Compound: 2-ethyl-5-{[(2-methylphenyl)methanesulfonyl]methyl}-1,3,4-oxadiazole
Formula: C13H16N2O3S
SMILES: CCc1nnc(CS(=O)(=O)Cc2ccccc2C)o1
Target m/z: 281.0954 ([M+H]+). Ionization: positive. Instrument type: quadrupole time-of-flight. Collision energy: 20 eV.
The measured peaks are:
strong (>30%): 105.070 [C8H9+] 217.134
medium (5-30%): 187.087 201.103
weak (<5%): 77.039 [C6H5+] 104.063 [C8H8+] 119.085 216.126
Ion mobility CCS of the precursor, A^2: 156.7
